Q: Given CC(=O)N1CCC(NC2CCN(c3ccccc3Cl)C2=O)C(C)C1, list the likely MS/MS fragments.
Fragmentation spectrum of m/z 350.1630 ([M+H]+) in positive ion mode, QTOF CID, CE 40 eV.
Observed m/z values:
98.097 100 C6H12N+
140.027 30 C7H7ClN+
140.108 7 C8H14NO+
154.042 4 C8H9ClN+
195.069 3 C10H12ClN2+
223.064 6 C11H12ClN2O+
CCS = 178.8
